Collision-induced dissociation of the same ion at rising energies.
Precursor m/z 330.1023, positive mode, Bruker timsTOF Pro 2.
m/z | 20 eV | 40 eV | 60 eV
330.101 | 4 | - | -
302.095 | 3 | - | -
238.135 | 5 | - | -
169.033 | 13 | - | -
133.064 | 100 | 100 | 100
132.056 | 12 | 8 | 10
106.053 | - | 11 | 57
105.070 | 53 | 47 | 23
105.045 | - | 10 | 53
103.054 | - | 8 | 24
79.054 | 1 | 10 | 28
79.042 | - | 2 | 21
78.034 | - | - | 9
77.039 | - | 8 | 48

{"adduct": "[M+H]+", "formula": "C15H15N5O2S", "smiles": "Cc1ccc(C)c(S(=O)(=O)Nc2ccccc2-n2cnnn2)c1"}
